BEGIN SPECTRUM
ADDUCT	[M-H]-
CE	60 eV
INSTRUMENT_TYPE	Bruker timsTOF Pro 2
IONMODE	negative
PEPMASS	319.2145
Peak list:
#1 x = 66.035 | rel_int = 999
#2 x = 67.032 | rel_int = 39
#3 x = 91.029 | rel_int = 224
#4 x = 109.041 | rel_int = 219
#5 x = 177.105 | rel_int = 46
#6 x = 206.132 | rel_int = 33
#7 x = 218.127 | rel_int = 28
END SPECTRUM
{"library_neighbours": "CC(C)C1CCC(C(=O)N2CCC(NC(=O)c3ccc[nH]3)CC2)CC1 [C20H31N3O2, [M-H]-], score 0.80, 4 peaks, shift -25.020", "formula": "C17H28N4O2", "fragments": "109.041 C5H5N2O-, 91.029 C5H3N2-, 67.032 C3H3N2-, 66.035 C4H4N-", "smiles": "CC(C)(C)NC(=O)CN1CCC(CNC(=O)c2ccc[nH]2)CC1"}
